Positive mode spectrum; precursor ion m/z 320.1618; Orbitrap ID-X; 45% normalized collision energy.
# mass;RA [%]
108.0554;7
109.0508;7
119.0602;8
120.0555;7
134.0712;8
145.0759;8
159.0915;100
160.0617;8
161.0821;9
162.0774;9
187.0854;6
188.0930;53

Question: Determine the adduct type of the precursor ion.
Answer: [M+H]+
Question: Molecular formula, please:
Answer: C17H17N7
Question: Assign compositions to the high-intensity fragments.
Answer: 188.0930 C9H10N5+, 187.0854 C9H9N5+, 162.0774 C7H8N5+, 161.0821 C8H9N4+, 160.0617 C7H6N5+, 159.0915 C10H11N2+, 145.0759 C9H9N2+, 119.0602 C7H7N2+
Question: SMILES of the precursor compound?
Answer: Cc1cc(N2CC(n3c(C)nc4ccccc43)C2)n2ncnc2n1
